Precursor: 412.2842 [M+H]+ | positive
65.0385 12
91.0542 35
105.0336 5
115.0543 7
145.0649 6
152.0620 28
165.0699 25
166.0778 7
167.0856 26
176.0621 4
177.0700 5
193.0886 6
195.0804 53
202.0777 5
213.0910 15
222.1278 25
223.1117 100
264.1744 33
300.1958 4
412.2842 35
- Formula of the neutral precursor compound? C26H37NO3
- List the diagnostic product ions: 91.0542 = benzyl/tropylium
- Assigned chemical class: Benzene and substituted derivatives / Diphenylmethanes
- Molecular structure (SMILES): CC(C)C(=O)Oc1ccc(CO)cc1C(CCN(C(C)C)C(C)C)c1ccccc1
- Proper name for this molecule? Fesoterodine
- Instrument: Orbitrap ID-X, MSn scans merged into one pseudo-MS2
- Collision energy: stepped or merged NCE 20/40/45/60
